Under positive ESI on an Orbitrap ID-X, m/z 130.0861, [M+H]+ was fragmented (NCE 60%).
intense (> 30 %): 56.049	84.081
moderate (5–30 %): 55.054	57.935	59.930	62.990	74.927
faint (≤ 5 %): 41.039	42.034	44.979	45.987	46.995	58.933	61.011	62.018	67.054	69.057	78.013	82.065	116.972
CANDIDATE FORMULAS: C6H11NO2 (-1.2 ppm)
FORMULA: C6H11NO2
DIAGNOSTIC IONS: 84.081 = tetrahydropyridinium (piperidine type)
RDBE: 2
CLASS: Amino acids, peptides, and analogues
NAME: L-pipecolate
SMILES: O=C(O)C1CCCCN1
REPORTED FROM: Phaseolus vulgaris, Lunaria annua, Homo sapiens, among others
